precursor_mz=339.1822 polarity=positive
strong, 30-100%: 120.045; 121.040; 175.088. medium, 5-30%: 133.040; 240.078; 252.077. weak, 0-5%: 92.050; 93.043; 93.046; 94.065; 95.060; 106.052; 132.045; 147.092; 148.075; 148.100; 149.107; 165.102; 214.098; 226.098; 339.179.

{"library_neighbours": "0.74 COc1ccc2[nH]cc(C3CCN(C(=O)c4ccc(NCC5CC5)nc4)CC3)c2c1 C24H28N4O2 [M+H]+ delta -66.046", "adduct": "[M+H]+", "formula": "C19H22N4O2", "fragments": "252.077 C14H10N3O2+; 240.078 C13H10N3O2+; 214.098 C12H12N3O+; 175.088 C10H11N2O+; 133.040 C7H5N2O+; 121.040 C6H5N2O+; 120.045 C7H6NO+; 93.046 C5H5N2+", "groups": "amide, benzene ring, pyridine", "smiles": "CCNC(=O)c1ccc(NC(=O)c2ccc(NCC3CC3)nc2)cc1", "name": "6-[(cyclopropylmethyl)amino]-N-[4-(ethylcarbamoyl)phenyl]pyridine-3-carboxamide", "instrument": "Bruker timsTOF Pro 2", "collision_energy": "40 eV", "ccs": "191.7"}
